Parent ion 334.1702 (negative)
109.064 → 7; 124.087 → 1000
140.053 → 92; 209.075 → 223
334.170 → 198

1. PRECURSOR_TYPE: [M-H]-
2. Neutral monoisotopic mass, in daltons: 335.1780
3. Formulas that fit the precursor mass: C15H27ClFN3O2 (-0.3 ppm), C16H25N5OS (-1.5 ppm), C18H26ClN3O (+3.1 ppm), C13H26FN5O2S (-4.9 ppm); 13 CHNOPSFCl formulas within 5 ppm
4. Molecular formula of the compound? C16H25N5OS
5. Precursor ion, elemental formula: C16H24N5OS-
6. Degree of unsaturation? 7
7. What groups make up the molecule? urea; pyrazole; thiazole
8. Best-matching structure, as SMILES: CCc1cc(NC(=O)NC(C)c2nc(C(C)(C)C)cs2)n(C)n1
9. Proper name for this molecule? 1-[1-(4-tert-butyl-1,3-thiazol-2-yl)ethyl]-3-(3-ethyl-1-methyl-1H-pyrazol-5-yl)urea
10. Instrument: Orbitrap ID-X
11. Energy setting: 20% (normalized)
